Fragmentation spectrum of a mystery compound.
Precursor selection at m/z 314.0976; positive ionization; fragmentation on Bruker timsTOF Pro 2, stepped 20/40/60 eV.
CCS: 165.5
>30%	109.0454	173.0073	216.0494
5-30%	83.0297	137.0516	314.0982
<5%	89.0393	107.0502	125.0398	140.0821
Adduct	[M+H]+
Formula	C13H16FN3O3S
Groups	sulfonamide, benzene ring, aryl fluoride
Smiles	CCc1noc(CN(C)S(=O)(=O)c2cc(C)ccc2F)n1
